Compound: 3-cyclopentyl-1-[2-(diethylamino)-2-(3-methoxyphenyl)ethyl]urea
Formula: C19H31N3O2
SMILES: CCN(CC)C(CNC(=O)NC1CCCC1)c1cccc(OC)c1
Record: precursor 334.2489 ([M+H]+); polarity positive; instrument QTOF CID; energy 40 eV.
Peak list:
91.0550:40[C7H7+] 118.0661:295[C8H8N+] 121.0657:243[C8H9O+] 123.0811:28[C8H11O+] 135.0688:67[C8H9NO+] 150.0924:999[C9H12NO+]
Collision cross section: 185.4
